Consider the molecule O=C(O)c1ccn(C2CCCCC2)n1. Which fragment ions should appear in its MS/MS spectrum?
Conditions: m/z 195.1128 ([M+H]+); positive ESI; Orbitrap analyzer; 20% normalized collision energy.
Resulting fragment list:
strong (>30%): 83.0854 [C6H11+] 95.0239 [C4H3N2O+] 113.0345 [C4H5N2O2+] 195.1131 [C10H15N2O2+]
medium (5-30%): 55.0541 [C4H7+] 177.1027 [C10H13N2O+]
